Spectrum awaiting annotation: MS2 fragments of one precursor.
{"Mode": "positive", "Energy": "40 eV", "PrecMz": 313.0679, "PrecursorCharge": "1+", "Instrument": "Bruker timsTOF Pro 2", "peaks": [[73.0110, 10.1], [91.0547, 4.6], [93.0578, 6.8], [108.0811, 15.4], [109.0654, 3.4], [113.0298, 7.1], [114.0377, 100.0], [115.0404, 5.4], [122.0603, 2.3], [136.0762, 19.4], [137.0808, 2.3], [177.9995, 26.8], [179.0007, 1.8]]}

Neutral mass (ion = [M+H]+): 313.0679 - 1.0073 = 312.0606 Da.
The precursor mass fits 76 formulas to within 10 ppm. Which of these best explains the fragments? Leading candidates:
C11H10F2N6OS +0.4 ppm, 95%
C13H16N2O3S2 +1.2 ppm, 95%
C10H17FN2O4S2 -2.4 ppm, 95%
Parsimony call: C13H16N2O3S2 (+1.2 ppm, RDBE 7) beats C11H10F2N6OS, which covers the fragments equally but needs more heteroatom kinds.
Explaining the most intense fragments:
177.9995 C5H8NO2S2+, loss of C8H9NO
136.0762 C8H10NO+, loss of C5H7NO2S2
114.0377 C5H8NS+, loss of C8H9NO3S
113.0298 C5H7NS+, loss of C8H10NO3S
108.0811 C7H10N+, loss of C6H7NO3S2
93.0578 C6H7N+, loss of C7H10NO3S2
91.0547 C7H7+, loss of C6H10N2O3S2; benzyl/tropylium
Each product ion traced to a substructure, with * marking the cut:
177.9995 *S(=O)(=O)c1sc(C)nc1C
136.0762 *Nc1cc(CC)ccc1O
114.0377 *c1sc(C)nc1C
113.0298 *c1sc(C)nc1C
All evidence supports C13H16N2O3S2 with the connectivity CCc1ccc(O)c(NS(=O)(=O)c2sc(C)nc2C)c1.
